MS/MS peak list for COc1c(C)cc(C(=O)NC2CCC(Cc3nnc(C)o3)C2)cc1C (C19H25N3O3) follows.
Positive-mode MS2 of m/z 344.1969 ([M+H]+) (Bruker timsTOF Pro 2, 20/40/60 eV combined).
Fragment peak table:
**big peaks (30-100%)** 163.076 [C10H11O2+]
**mid-size peaks (5-30%)** 79.054 [C6H7+]	105.070 [C8H9+]	344.198 [C19H26N3O3+]
**small peaks (0-5%)** 77.038 [C6H5+]	91.054 [C7H7+]	103.054 [C8H7+]	120.057
Ion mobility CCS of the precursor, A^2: 184.3
